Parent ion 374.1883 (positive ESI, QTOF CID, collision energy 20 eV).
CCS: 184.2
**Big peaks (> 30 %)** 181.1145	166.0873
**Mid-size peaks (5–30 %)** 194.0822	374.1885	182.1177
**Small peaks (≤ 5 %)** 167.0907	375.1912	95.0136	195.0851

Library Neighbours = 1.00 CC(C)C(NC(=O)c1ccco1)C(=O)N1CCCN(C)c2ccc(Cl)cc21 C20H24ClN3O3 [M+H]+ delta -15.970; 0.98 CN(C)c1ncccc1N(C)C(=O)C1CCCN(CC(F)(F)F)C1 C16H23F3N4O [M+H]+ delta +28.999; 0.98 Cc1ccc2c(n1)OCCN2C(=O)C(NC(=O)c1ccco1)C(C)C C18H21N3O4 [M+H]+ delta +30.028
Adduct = [M+H]+
Formula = C20H24FN3O3
Precursor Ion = C20H25FN3O3+
Smiles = C1CCN(C(=O)C(NC(=O)c2ccco2)C(C)C)c2cc(F)ccc2N1C
